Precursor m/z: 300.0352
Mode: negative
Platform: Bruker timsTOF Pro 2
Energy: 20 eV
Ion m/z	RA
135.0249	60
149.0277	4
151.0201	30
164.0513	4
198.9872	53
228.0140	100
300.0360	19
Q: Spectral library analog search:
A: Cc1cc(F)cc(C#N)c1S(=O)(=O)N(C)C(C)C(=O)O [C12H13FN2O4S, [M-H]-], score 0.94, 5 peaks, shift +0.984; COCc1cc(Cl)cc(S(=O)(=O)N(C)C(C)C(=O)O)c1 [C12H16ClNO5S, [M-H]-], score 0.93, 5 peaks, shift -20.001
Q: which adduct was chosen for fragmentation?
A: [M-H]-
Q: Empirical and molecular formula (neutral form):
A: C12H12FNO5S
Q: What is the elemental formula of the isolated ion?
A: C12H11FNO5S-
Q: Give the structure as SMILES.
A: CC(C(=O)O)N(C)S(=O)(=O)c1cc2cc(F)ccc2o1
Q: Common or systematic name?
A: 2-(N-methyl-5-fluoro-1-benzofuran-2-sulfonamido)propanoic acid
